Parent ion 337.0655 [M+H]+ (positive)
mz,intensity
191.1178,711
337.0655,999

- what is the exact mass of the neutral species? 336.0586
- Chemical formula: C14H17BrN4O
- Which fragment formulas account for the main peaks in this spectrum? 191.1178 C11H15N2O+
- Output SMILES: o1cnc(CN2C3CCC2CC(n2cc(Br)cn2)C3)c1
- Instrument: Orbitrap ID-X
- Energy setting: 20% (normalized)
